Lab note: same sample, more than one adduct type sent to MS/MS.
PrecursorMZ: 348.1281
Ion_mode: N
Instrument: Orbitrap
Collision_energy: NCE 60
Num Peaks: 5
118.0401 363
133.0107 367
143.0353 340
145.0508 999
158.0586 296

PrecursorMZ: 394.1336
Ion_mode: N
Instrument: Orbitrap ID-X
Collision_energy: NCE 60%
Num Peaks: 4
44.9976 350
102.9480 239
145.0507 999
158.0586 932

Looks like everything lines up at 349.1354 from 348.1281 as [M-H]-, 349.1354 from 394.1336 as [M+HCOO]- neutral.
Give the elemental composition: C19H19N5S
Which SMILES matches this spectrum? CN(C)C(CNc1ncnc2cnccc12)c1csc2ccccc12
Which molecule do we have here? N-[2-(1-benzothiophen-3-yl)-2-(dimethylamino)ethyl]pyrido[3,4-d]pyrimidin-4-amine
